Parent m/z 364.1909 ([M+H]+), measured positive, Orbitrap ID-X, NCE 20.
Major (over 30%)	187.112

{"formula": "C23H25NO3", "smiles": "Cc1ccc2c(c1)C(O)(CC(=O)c1ccc(C3CCCCC3)cc1)C(=O)N2"}
